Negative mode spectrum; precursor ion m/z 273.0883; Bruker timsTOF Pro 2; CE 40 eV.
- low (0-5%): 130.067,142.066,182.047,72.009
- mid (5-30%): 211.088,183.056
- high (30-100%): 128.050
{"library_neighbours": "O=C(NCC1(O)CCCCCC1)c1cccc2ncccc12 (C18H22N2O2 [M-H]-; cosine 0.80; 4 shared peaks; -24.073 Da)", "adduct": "[M-H]-", "neutral_mass": "274.0954", "formula": "C14H14N2O4", "smiles": "CC(O)C(NC(=O)c1cccc2cccnc12)C(=O)O"}
